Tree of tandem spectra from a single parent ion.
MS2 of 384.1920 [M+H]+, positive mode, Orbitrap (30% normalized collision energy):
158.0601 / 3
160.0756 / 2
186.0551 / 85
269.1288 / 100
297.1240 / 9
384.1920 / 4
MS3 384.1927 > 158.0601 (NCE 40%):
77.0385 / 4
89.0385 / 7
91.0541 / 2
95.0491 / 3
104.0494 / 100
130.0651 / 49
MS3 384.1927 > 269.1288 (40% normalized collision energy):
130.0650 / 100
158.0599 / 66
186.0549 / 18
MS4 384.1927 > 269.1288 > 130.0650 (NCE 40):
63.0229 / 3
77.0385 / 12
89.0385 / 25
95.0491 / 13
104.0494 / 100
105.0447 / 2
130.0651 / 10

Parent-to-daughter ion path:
C21H26N3O4+ -(C11H18N2O3)-> C10H8NO+
C21H26N3O4+ -(C5H9NO2)-> C16H17N2O2+ -(C7H9NO2)-> C9H8N+
- Candidate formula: C21H25N3O4
- Structure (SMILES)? Cc1nc(-c2ccccc2)oc1C(=O)N1CCCCC1C(=O)N1CCOCC1
